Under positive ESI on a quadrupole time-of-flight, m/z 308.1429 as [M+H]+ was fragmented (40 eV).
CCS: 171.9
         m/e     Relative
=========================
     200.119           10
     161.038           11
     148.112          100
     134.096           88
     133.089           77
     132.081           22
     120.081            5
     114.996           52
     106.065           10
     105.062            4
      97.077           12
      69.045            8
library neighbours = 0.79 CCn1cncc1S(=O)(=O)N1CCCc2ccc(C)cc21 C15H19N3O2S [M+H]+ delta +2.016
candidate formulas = C15H21N3O2S (+0.6 ppm), C12H22FN3O3S (-3.1 ppm), C7H17F4N7O2 (-7.7 ppm); 32 CHNOPSFCl formulas within 10 ppm
formula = C15H21N3O2S
fragments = 148.112 C10H14N+, 134.096 C9H12N+, 133.089 C9H11N+, 132.081 C9H10N+, 114.996 C3H3N2OS+
smiles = CCn1nccc1S(=O)(=O)N(C)c1ccc(C(C)C)cc1
